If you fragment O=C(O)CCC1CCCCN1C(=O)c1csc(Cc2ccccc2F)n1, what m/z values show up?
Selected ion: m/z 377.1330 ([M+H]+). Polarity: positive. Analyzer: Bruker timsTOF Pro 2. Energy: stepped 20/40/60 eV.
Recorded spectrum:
109.0451 15
123.0808 2
140.1074 4
141.0171 3
152.0095 25
192.0284 7
219.0388 2
220.0232 100
222.0207 6
238.0340 2
359.1226 10
377.1335 30
CCS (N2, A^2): 185.2
